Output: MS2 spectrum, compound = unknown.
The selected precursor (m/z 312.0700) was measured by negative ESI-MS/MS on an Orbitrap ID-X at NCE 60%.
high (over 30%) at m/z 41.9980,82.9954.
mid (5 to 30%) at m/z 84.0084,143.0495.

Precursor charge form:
[M-H]-
What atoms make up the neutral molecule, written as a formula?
C17H15NO3S
Inferred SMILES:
c1csc(C(=O)NCC(O)c2ccc(-c3ccco3)cc2)c1
